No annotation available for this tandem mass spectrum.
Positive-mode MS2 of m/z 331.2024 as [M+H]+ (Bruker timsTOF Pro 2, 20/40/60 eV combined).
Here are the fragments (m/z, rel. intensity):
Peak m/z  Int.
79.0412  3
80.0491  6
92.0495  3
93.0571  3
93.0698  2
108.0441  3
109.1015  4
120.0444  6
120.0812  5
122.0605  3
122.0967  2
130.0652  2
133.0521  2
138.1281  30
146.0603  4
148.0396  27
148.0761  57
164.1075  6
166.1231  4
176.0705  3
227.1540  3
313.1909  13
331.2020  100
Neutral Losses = H2O (water) to 313.1909
Formula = C19H26N2O3
Smiles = O=C(C1CCOC1c1ccncc1)N1CCC2(O)CCCCC2C1
Name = rac-2-[(2R,3R)-2-(pyridin-4-yl)oxolane-3-carbonyl]-decahydroisoquinolin-4a-ol
